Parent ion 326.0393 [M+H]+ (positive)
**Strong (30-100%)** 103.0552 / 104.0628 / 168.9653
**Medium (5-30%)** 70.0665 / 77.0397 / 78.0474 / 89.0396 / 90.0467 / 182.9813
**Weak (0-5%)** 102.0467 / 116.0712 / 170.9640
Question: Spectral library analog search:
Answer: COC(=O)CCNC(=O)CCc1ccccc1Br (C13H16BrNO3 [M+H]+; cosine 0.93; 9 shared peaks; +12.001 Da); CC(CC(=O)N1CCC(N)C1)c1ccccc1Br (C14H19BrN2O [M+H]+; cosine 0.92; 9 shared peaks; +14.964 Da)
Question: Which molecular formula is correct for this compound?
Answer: C14H16BrNO3
Question: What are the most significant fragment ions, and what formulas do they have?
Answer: 168.9653 C7H6Br+, 104.0628 C8H8+, 103.0552 C8H7+, 78.0474 C6H6+, 70.0665 C4H8N+
Question: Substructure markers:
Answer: 77.0397 = phenyl; 70.0665 = pyrrolinium (proline/pyrrolidine immonium)
Question: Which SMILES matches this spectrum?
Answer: O=C(O)C1CCCN1C(=O)CCc1ccccc1Br
Question: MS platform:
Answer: Bruker timsTOF Pro 2
Question: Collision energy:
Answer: 60 eV
Question: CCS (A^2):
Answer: 160.5
